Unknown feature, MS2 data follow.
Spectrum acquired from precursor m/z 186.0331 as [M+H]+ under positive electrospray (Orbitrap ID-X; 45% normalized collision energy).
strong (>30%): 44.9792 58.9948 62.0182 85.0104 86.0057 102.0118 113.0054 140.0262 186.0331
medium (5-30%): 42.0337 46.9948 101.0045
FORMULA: C6H7N3O2S
SMILES: O=C(O)C1CSc2cnnn2C1
